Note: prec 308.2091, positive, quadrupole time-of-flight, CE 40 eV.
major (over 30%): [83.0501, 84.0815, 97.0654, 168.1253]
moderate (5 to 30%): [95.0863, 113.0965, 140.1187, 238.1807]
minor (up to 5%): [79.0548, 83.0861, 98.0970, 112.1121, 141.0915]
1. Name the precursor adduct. [M+H]+
2. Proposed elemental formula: C15H25N5O2
3. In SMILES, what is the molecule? CC(C(=O)N1CCCCC1Cc1nn[nH]n1)C1CCOCC1
